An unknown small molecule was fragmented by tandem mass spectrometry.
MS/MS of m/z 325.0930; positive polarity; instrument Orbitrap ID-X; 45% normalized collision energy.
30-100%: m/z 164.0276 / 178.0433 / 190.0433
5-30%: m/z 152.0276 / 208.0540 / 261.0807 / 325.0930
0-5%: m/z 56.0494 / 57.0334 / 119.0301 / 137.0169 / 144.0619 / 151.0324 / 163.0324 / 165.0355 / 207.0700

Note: [M+H]+ assumed; M = 325.0930 - 1.0073 = 324.0857 Da.
Of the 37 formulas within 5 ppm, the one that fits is C14H14F2N4OS (+0.3 ppm, RDBE 9).
Annotated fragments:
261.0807 C12H13N4OS+, loss of C2H2F2
190.0433 C9H8N3S+, loss of C5H7F2NO
178.0433 C8H8N3S+, loss of C6H7F2NO
165.0355 C7H7N3S+, loss of C7H8F2NO
164.0276 C7H6N3S+, loss of C7H9F2NO
152.0276 C6H6N3S+, loss of C8H9F2NO
56.0494 C3H6N+, loss of C11H9F2N3OS
Structure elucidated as O=C(NC1CN(c2ncnc3ccsc23)C1)C1CC(F)(F)C1; its formula is C14H14F2N4OS.
